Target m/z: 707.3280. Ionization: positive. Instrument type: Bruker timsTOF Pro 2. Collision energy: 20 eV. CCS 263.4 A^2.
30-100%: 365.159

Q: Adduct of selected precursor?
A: [2M+Na]+
Q: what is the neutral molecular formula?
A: C18H22N4O3
